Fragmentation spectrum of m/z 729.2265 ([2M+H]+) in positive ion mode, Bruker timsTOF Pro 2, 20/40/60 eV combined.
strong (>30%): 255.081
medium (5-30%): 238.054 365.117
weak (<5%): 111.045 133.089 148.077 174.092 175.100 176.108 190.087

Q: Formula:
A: C17H20N2O5S
Q: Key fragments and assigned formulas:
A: 238.054 C11H12NO3S+, 174.092 C11H12NO+
Q: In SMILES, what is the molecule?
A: N(C1C=CC(C(=O)O)C1)S(=O)(=O)c1ccc2c(c1)CCCN2C(C)=O
